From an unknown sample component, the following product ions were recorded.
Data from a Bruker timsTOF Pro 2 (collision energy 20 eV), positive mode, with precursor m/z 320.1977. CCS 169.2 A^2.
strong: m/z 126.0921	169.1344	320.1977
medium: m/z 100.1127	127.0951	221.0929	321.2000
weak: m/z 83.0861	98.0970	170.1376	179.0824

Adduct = [M+H]+
Precursor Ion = C17H26N3O3+
Formula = C17H25N3O3
Rdbe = 7
Groups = amide; urea; benzene ring; piperidine
Smiles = CC(=O)Nc1cccc(OCCNC(=O)N2CCCCC2C)c1
Name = N-[2-(3-acetamidophenoxy)ethyl]-2-methylpiperidine-1-carboxamide
